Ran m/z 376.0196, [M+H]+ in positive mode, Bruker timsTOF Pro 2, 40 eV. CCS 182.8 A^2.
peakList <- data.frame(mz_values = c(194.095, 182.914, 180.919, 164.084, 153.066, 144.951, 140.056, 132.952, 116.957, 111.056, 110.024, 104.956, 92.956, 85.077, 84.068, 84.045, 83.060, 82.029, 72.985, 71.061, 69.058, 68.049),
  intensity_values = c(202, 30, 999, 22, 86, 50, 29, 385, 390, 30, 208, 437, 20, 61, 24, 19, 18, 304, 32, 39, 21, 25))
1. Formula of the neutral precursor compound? C13H14ClN3O4S2
2. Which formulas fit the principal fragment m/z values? 180.919 C4H2ClO2S2+, 153.066 C7H9N2O2+, 111.056 C5H7N2O+, 110.024 C5H4NO2+, 85.077 C4H9N2+, 82.029 C4H4NO+
3. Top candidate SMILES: Cc1cc(C(=O)N2CCN(S(=O)(=O)c3ccc(Cl)s3)CC2)on1
